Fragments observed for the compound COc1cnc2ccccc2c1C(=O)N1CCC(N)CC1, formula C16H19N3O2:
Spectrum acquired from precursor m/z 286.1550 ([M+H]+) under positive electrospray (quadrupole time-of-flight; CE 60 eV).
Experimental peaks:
big peaks (over 30%): 117.0580 145.0527
mid-size peaks (5 to 30%): 90.0474 130.0657 143.0376 144.0450 158.0601 159.0694 160.0765
small peaks (up to 5%): 89.0385 115.0425 116.0498 128.0495 129.0585 131.0733 143.0745 170.0599
CCS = 167.4
